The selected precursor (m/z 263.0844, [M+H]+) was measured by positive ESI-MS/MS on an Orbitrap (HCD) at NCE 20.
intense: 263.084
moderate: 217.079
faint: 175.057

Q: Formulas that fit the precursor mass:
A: C13H14N2O2S (-1.8 ppm), C8H14F4N2OS (+3.2 ppm), C6H17ClFN4O2P (+3.6 ppm); 18 CHNOPSFCl formulas within 5 ppm
Q: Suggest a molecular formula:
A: C13H14N2O2S
Q: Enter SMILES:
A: Cc1ccc(-c2nc(N)sc2CC(=O)O)cc1C
